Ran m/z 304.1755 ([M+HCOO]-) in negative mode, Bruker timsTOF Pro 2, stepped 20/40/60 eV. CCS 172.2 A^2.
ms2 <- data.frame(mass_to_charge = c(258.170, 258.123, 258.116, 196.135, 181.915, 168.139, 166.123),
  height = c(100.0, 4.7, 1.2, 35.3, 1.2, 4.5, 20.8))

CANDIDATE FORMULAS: C14H26FNS (+1.2 ppm), C13H25NO4 (-4.1 ppm), C9H21N7O2 (+6.3 ppm), C14H21N5 (-9.3 ppm), C14H23F2NO (+9.7 ppm)
FORMULA: C13H25NO4
FRAGMENTS: 258.170 C13H24NO4-; 196.135 C11H18NO2-; 168.139 C10H18NO-; 166.123 C10H16NO-
SMILES: CCC(C)C(=O)NCC1(OCCO)CCOCC1
